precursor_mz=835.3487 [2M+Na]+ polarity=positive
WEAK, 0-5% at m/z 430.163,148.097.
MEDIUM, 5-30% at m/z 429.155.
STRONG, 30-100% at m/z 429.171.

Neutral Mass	406.1805
Formula	C23H23FN4O2
Groups	amide; lactam; tertiary amine; nitrile; benzene ring; piperazine; aryl fluoride
Smiles	N#Cc1ccc(CN2CCN(C(=O)C3CC(=O)N(c4ccccc4F)C3)CC2)cc1
Instrument	Bruker timsTOF Pro 2
Collision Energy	60 eV
Ccs	282.2
